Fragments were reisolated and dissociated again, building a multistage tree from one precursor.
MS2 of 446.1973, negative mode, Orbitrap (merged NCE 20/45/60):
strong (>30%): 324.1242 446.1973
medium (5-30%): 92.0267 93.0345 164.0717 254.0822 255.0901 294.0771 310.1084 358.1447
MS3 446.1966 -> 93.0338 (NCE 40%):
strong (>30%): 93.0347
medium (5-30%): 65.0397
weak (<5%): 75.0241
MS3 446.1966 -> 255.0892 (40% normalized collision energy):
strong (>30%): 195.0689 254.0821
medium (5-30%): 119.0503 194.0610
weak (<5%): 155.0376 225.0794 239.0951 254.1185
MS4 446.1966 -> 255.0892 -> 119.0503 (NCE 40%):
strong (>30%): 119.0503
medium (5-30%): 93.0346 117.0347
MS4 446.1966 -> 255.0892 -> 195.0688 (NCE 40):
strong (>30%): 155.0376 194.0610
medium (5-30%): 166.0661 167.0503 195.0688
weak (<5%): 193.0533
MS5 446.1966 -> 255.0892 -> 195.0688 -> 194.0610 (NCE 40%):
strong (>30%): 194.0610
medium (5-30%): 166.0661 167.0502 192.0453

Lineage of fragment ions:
C27H28NO5- -(C21H23NO4)-> C6H5O-
C27H28NO5- -(C12H15O2)-> C15H13NO3- -(C7H6NO2)-> C8H7O-
C27H28NO5- -(C12H15O2)-> C15H13NO3- -(C2H4O2)-> C13H9NO- -(H)-> C13H8NO-
- Adduct: [M-H]-
- Elemental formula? C27H29NO5
- Tentative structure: CCOc1ccc(C2C(C(=O)OC)=C(C)NC3=C2C(=O)CC(c2ccc(OC)cc2)C3)cc1
